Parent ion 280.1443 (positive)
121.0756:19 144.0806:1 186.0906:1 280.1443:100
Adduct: [M+H]+
Formula: C17H17N3O
Smiles: Cn1cc(C(=O)C2CCc3nc[nH]c3C2)c2ccccc21
Name: Ramosetron
Instrument: Orbitrap ID-X
Collision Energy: NCE 20
